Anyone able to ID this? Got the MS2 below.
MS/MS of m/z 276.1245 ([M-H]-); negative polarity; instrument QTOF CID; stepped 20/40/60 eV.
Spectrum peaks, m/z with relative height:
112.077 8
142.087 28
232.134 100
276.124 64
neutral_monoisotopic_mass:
277.1314
Precursor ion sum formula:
C15H18NO4-
Peak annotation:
232.134 C14H18NO2-, 142.087 C7H12NO2-, 112.077 C6H10NO-
Assign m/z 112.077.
C6H10NO-
NEUTRAL_LOSSES:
CO2 (carbon dioxide) to 232.134
Give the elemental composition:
C15H19NO4
Ring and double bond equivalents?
7
Substructures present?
carboxylic acid, amide, benzene ring
What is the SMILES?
O=C(CC1CCOCC1)NCc1ccc(C(=O)O)cc1
Molecule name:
4-{[2-(oxan-4-yl)acetamido]methyl}benzoic acid
